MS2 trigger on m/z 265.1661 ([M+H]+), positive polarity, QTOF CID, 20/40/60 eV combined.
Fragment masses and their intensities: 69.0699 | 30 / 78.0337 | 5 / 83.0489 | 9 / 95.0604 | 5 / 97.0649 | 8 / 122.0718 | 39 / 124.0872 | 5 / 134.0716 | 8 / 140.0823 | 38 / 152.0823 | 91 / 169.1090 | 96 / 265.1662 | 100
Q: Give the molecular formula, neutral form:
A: C13H20N4O2
Q: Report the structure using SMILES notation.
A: O=C(NCC1CCOC1c1ncn[nH]1)C1CCCC1
Q: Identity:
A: rac-N-{[(2R,3R)-2-(1H-1,2,4-triazol-5-yl)oxolan-3-yl]methyl}cyclopentanecarboxamide
